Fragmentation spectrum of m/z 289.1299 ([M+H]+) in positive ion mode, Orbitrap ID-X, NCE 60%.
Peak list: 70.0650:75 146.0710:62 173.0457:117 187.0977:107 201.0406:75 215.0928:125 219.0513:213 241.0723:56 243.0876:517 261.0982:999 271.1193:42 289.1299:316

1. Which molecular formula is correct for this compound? C14H16N4O3
2. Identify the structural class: Organoheterocyclic compounds / Pyridopyrimidines
3. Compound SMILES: c12cnc(N3CCCC3)nc1n(CC)cc(C(=O)O)c2=O
4. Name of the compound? piromidic acid
